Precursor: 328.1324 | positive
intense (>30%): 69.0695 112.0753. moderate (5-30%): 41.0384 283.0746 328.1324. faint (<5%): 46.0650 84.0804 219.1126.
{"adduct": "[M+H]+", "candidate_formulas": "C14H21N3O4S (-0.5 ppm), C22H17NO2 (-2.5 ppm), C11H19F2N3O6 (+2.8 ppm), C14H24ClF2NOS (+4.9 ppm); 24 CHNOPSFCl formulas within 5 ppm", "formula": "C14H21N3O4S", "precursor_ion": "C14H22N3O4S+", "diagnostic_ions": "84.0804 = tetrahydropyridinium (piperidine type)", "smiles": "CN(C)S(=O)(=O)Nc1cccc(OC(=O)N2CCCCC2)c1", "instrument": "Orbitrap ID-X", "collision_energy": "stepped or merged NCE 20/30/60"}
